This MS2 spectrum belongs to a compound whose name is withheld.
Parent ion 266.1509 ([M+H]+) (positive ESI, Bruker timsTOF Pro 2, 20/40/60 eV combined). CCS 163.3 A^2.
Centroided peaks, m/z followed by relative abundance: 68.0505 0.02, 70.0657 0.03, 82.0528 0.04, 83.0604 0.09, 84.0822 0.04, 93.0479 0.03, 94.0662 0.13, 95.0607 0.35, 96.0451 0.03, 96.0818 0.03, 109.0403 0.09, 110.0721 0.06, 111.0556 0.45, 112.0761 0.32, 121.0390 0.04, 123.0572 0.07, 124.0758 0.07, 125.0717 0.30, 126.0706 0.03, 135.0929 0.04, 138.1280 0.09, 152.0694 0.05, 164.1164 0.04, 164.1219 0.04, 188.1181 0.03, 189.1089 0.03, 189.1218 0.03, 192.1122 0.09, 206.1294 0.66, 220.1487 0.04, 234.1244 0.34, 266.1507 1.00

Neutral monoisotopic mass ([M+H]+): 266.1509 - 1.0073 = 265.1436 Da
11 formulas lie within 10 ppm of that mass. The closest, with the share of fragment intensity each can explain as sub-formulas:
C11H24NO4P -2.5 ppm, 60%
C13H19N3O3 +3.7 ppm, 95%
C11H16FN7 -5.7 ppm, 72%
C7H20N7O2P +7.6 ppm, 93%
C8H17F2N7O -10.0 ppm, 75%
Result: C13H19N3O3 (+3.7 ppm, RDBE 6). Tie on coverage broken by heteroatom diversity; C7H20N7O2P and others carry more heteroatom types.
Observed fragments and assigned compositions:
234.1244 C12H16N3O2+, loss of methanol (CH4O)
206.1294 C11H16N3O+, loss of C2H4O2
125.0717 C6H9N2O+, loss of C7H11NO2
112.0761 C6H10NO+, loss of C7H10N2O2
111.0556 C5H7N2O+, loss of C8H13NO2
95.0607 C5H7N2+, loss of C8H13NO3
94.0662 C6H8N+, loss of C7H12N2O3
Bond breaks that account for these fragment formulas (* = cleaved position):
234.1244 *C(C(=O)N1CCC2CC2(O)C1)c1cnn(C)c1
125.0717 *C(OC)c1cnn(C)c1
112.0761 *N1CCC2CC2(O)C1
95.0607 *C(*)c1cnn(C)c1
Identification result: rac-1-[(1R,6R)-1-hydroxy-3-azabicyclo[4.1.0]heptan-3-yl]-2-methoxy-2-(1-methyl-1H-pyrazol-4-yl)ethan-1-one (C13H19N3O3) with SMILES COC(C(=O)N1CCC2CC2(O)C1)c1cnn(C)c1.
